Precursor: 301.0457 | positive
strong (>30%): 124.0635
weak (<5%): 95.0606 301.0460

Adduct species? [M+H]+. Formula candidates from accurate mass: C12H10F2N2O3S (+1.3 ppm), C12H8ClF3N4 (-1.8 ppm), C8H9FN8S2 (+2.9 ppm), C12H5FN6O3 (-7.6 ppm), C20H9FS (-8.3 ppm); 72 CHNOPSFCl formulas within 10 ppm. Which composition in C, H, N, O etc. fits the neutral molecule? C12H10F2N2O3S. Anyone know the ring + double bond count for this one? 8. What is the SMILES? Cc1ccc(NS(=O)(=O)c2c(F)cccc2F)c(O)n1. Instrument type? Bruker timsTOF Pro 2. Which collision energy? 20 eV. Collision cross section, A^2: 156.6.
